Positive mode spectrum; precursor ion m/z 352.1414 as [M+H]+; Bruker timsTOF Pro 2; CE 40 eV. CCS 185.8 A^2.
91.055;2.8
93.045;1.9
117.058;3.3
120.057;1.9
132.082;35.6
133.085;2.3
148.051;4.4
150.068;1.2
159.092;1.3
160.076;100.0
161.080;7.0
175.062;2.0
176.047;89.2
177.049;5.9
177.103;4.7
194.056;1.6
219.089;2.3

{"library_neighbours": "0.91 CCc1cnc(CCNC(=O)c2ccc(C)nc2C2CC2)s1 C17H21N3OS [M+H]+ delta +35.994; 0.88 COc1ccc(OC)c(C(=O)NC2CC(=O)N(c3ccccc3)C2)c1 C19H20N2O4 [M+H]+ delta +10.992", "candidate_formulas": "C18H17N5O3 (+2.8 ppm), C16H19F2N5S (+3.4 ppm), C14H23ClFN3O4 (-5.7 ppm), C8H18ClF4N9 (+8.9 ppm); 64 CHNOPSFCl formulas within 10 ppm", "formula": "C18H17N5O3", "fragments": "177.103 C10H13N2O+; 176.047 C8H6N3O2+; 160.076 C10H10NO+; 148.051 C7H6N3O+; 132.082 C9H10N+", "smiles": "c12cnn(C)c1ncc(C(=O)NCCN1C(=O)Cc3ccccc31)c2O"}
